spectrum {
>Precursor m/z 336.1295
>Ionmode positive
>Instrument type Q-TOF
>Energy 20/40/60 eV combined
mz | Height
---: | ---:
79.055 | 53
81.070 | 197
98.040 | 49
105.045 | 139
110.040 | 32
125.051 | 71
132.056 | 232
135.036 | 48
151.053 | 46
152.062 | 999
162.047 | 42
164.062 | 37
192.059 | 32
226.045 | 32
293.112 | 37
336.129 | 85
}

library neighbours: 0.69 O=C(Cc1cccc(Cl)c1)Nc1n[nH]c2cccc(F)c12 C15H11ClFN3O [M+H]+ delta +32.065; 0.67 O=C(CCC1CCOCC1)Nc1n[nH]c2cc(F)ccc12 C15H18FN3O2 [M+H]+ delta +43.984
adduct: [M+H]+
candidate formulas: C15H18FN5OS (+1.8 ppm), C13H25Cl2F2NO2 (-2.4 ppm), C14H22FNO5S (+5.8 ppm), C12H24F3NO2S2 (+6.5 ppm); 57 CHNOPSFCl formulas within 10 ppm
formula: C15H18FN5OS
fragments: 110.040 C6H5FN+, 81.070 C6H9+
groups: amide; thioether; benzene ring; aryl fluoride
smiles: c1(NC(=O)CSCC2CCCC2)cc(-n2cnnn2)ccc1F
